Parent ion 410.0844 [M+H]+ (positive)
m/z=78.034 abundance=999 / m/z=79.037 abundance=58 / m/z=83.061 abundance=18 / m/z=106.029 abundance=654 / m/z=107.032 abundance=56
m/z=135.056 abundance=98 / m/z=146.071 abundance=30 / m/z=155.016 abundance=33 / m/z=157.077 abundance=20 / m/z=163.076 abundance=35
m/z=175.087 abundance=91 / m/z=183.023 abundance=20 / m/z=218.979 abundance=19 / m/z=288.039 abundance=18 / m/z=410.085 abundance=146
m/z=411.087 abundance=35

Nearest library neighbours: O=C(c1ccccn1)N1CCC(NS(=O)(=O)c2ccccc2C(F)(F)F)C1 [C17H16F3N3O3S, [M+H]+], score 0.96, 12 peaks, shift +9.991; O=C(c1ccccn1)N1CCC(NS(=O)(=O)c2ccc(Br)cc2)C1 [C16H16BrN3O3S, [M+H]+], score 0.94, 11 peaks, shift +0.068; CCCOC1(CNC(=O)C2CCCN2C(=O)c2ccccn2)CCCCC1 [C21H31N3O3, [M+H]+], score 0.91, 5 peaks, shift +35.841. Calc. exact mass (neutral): 409.0766. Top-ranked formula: C17H19N3O5S2. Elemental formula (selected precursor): C17H20N3O5S2+. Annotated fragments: 135.056 C7H7N2O+, 106.029 C6H4NO+, 78.034 C5H4N+. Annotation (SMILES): CS(=O)(=O)c1ccc(S(=O)(=O)NC2CCN(C(=O)c3ccccn3)C2)cc1. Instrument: Bruker timsTOF Pro 2. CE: 40 eV. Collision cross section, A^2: 179.7.
